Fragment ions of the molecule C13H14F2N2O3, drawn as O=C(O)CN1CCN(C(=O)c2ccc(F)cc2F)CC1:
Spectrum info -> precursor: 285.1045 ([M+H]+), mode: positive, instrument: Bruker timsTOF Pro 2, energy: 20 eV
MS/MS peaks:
# 30-100%
141.0149 [C7H3F2O+],285.1051 [C13H15F2N2O3+]
# 5-30%
99.0919 [C5H11N2+],184.0564 [C9H8F2NO+],210.0728 [C11H10F2NO+],239.0988 [C12H13F2N2O+],242.0633 [C11H10F2NO3+]
# 0-5%
143.0821 [C6H11N2O2+]
